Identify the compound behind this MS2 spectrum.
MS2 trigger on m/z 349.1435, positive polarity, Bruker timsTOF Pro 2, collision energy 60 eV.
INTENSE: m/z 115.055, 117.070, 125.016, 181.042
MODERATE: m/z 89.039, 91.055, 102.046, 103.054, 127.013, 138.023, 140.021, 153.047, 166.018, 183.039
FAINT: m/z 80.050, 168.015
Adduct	[M+H]+
Formula	C17H21ClN4O2
Groups	amide, methoxy, benzene ring, pyrrolidine, aryl chloride
Smiles	COC1CN(C(=O)c2ccc(C(C)C)c(Cl)c2)CC1c1c[nH]nn1
